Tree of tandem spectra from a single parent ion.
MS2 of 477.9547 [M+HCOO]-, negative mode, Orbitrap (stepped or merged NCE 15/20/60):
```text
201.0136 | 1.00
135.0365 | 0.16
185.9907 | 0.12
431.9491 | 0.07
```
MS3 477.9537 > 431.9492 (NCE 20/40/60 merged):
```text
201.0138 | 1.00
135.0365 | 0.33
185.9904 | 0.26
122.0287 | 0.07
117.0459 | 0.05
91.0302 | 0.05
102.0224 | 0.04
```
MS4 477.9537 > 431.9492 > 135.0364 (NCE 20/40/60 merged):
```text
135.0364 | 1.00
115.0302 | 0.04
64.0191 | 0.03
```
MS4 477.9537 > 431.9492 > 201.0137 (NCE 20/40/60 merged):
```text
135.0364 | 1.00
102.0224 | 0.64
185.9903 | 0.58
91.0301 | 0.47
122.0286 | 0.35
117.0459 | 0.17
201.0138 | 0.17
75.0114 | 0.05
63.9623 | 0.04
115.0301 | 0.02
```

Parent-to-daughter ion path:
C15H14BrFN3O5S2- -(CH2O2)-> C14H12BrFN3O3S2- -(C7H8BrNO3S2)-> C7H4FN2-
C15H14BrFN3O5S2- -(CH2O2)-> C14H12BrFN3O3S2- -(C7H6BrNOS)-> C7H6FN2O2S-
So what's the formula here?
C14H13BrFN3O3S2
Structure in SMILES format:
c12cc(F)ccc1N(C)S(=O)(=O)N2CCNC(=O)c1cc(Br)cs1
